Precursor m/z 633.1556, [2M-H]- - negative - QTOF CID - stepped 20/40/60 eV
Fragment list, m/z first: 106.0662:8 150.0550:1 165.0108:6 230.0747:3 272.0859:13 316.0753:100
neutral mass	317.0819
formula	C17H16ClNO3
fragments	316.0753 C17H15ClNO3-; 272.0859 C16H15ClNO-; 230.0747 C14H13ClN-; 165.0108 C9H6ClO-; 106.0662 C7H8N-
smiles	Cc1ccc(C(=O)O)cc1NC(=O)CCc1cccc(Cl)c1
name	3-[3-(3-chlorophenyl)propanamido]-4-methylbenzoic acid
